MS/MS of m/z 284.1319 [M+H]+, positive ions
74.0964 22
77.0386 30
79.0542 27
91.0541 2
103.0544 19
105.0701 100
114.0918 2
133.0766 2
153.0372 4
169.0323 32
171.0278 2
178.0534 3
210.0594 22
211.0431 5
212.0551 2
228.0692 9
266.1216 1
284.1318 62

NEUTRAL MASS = 283.1242
CANDIDATE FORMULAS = C12H15F2N5O (+0.6 ppm), C14H21NO3S (+1.4 ppm), C14H19ClFN3 (-1.9 ppm), C12H23F2NS2 (+2.2 ppm); 19 CHNOPSFCl formulas within 10 ppm
FORMULA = C14H21NO3S
FRAGMENTS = 228.0692 C10H14NO3S+, 211.0431 C10H11O3S+, 210.0594 C10H12NO2S+, 169.0323 C8H9O2S+, 105.0701 C8H9+, 103.0544 C8H7+, 77.0386 C6H5+, 74.0964 C4H12N+
RDBE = 5
SMILES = Cc1ccc(S(=O)(=O)CC(=O)NCC(C)C)cc1C
INSTRUMENT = Bruker timsTOF Pro 2
COLLISION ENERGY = 20/40/60 eV combined
CCS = 168.4
